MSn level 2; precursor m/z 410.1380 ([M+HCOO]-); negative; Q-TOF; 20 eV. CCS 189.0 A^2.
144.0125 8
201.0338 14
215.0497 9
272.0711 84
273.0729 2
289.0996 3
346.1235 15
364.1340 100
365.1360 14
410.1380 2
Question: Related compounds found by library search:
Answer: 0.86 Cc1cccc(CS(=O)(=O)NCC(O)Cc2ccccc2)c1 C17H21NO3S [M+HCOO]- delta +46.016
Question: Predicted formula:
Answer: C17H23N3O4S
Question: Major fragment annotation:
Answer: 364.1340 C17H22N3O4S-, 346.1235 C17H20N3O3S-, 272.0711 C10H14N3O4S-, 215.0497 C8H11N2O3S-, 201.0338 C7H9N2O3S-
Question: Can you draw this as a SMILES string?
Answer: N(C)(CC(O)Cc1ccccc1)S(=O)(=O)c1cc(C(=O)NC)n(C)c1
